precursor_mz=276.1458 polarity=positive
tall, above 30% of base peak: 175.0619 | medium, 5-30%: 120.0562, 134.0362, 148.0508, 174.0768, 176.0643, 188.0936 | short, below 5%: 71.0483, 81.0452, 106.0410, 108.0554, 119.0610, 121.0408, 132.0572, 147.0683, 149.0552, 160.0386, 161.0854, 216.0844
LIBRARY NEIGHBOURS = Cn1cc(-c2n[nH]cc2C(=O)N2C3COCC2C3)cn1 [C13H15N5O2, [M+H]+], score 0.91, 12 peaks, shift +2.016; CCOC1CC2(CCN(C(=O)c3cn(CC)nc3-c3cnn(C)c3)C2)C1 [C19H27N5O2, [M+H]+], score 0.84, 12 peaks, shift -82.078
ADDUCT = [M+H-CH3OH]+
NEUTRAL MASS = 307.1644
CANDIDATE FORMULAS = C14H21N5O3 (+1.0 ppm), C12H23F2N5S (+1.7 ppm), C14H24ClF2N3 (+6.7 ppm); 14 CHNOPSFCl formulas within 10 ppm
FORMULA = C14H21N5O3
SMILES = COCCC(COC)NC(=O)c1c[nH]nc1-c1cnn(C)c1
INSTRUMENT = Bruker timsTOF Pro 2
COLLISION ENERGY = 40 eV
CCS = 159.0
